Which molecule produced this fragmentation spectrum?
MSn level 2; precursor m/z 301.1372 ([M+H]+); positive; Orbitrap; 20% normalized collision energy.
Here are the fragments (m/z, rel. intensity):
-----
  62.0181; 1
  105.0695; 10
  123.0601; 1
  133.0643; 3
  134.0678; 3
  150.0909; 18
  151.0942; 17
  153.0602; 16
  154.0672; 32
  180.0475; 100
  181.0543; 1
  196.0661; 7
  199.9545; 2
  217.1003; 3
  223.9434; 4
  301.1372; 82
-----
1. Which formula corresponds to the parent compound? C17H20N2OS
2. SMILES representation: Cc1ccc(CNC(=O)c2cc3c(s2)N(C)CCC3)cc1
3. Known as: 7-METHYL-N-[(4-METHYLPHENYL)METHYL]-4H,5H,6H,7H-THIENO[2,3-B]PYRIDINE-2-CARBOXAMIDE
